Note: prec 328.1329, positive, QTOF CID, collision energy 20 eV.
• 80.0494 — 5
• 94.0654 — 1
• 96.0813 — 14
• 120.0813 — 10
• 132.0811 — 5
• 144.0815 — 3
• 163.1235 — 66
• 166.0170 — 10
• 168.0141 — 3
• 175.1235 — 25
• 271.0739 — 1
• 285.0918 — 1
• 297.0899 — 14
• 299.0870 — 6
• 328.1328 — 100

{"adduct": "[M+H]+", "candidate_formulas": "C14H27ClFNS2 (-0.4 ppm), C17H18ClN5 (+1.7 ppm), C9H19ClF5N5 (+2.2 ppm), C7H18F5N7S (-2.5 ppm); 50 CHNOPSFCl formulas within 10 ppm", "formula": "C17H18ClN5", "precursor_ion": "C17H19ClN5+", "fragments": "297.0899 C16H14ClN4+, 175.1235 C11H15N2+, 163.1235 C10H15N2+, 120.0813 C8H10N+, 96.0813 C6H10N+", "smiles": "CN1CCC(CNc2ncc(C#N)cc2Cl)C1c1cccnc1"}
